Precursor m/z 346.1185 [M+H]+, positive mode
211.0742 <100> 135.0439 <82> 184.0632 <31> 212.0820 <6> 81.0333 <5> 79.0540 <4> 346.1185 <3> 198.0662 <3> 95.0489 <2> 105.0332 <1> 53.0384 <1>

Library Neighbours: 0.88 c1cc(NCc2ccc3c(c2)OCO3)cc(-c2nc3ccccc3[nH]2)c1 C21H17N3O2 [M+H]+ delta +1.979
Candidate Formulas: C20H15N3O3 (-0.3 ppm), C13H12FN9O2 (+4.1 ppm), C9H17F2N5O7 (+4.7 ppm); 38 CHNOPSFCl formulas within 5 ppm
Formula: C20H15N3O3
Precursor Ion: C20H16N3O3+
Fragments: 212.0820 C12H10N3O+, 135.0439 C8H7O2+, 81.0333 C5H5O+
Diagnostic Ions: 135.0439 = methylenedioxybenzyl or methoxybenzoyl
Rdbe: 15
Smiles: c1cnc2nc(-c3ccc(NCc4ccc5c(c4)OCO5)cc3)oc2c1
Instrument: Orbitrap ID-X
Collision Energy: NCE 60
